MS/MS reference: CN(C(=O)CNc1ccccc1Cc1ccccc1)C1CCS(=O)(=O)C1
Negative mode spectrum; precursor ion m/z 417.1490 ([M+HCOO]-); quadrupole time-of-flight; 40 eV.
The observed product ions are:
strong (>30%): 253.1338 [C16H17N2O-]
medium (5-30%): 222.0908 [C15H12NO-] 253.1417
weak (<5%): 182.0984 [C13H12N-] 192.0819 196.1129 [C14H14N-]
CCS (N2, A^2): 192.8
